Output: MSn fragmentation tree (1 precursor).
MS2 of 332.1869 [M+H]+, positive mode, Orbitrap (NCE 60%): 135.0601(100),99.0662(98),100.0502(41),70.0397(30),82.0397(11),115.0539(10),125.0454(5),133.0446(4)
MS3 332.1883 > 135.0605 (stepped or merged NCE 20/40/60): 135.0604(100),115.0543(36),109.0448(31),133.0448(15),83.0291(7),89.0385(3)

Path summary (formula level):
C17H23FN5O+ -(C8H15N5O)-> C9H8F+
- Formula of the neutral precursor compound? C17H22FN5O
- Please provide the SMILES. C(NC(=O)NC1CCc2cc(F)ccc21)c1ncnn1C(C)(C)C
